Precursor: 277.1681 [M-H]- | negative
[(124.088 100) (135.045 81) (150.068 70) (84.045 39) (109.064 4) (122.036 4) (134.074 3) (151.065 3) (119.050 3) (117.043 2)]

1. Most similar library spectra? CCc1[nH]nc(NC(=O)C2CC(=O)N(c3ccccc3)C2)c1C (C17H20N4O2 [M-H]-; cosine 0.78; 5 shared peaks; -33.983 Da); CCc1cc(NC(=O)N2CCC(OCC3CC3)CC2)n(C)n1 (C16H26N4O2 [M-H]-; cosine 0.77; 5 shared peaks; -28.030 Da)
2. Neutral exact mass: 278.1743
3. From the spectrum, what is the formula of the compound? C14H22N4O2
4. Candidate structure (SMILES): CCc1[nH]nc(NC(=O)C(CC)N2CCCC2=O)c1C
5. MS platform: Bruker timsTOF Pro 2
6. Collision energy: 60 eV
7. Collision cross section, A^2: 171.7
